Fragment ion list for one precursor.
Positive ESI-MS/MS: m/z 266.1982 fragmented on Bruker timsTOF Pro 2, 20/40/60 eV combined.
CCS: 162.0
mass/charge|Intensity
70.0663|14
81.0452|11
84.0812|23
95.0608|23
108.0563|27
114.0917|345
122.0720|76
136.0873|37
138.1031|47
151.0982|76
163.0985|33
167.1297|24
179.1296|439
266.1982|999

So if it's [M+H]+, the molecule itself is 266.1982 - 1.0073 = 265.1909 Da.
Candidate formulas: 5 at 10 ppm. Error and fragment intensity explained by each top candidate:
C13H23N5O +2.5 ppm, 100%
C11H28N3O2P -3.7 ppm, 81%
C12H28ClN3O -4.4 ppm, 47%
Top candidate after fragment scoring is C13H23N5O at +2.5 ppm with RDBE 5.
Breaking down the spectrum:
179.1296 C9H15N4+, loss of morpholine (C4H9NO)
151.0982 C7H11N4+, loss of C6H13NO
138.1031 C7H12N3+, loss of C6H12N2O
122.0720 C6H8N3+, loss of C7H16N2O
114.0917 C6H12NO+, loss of C7H12N4
Q: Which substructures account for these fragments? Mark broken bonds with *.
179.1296 *CCN(C)c1ccnc(N(C)C)n1
151.0982 *N(C)c1ccnc(N(C)C)n1
138.1031 *CCN(C)c1ccnc(*)n1
122.0720 *c1ccnc(N(C)C)n1
Conclusion: N2,N2,N4-trimethyl-N4-[2-(morpholin-4-yl)ethyl]pyrimidine-2,4-diamine, C13H23N5O, CN(C)c1nccc(N(C)CCN2CCOCC2)n1.
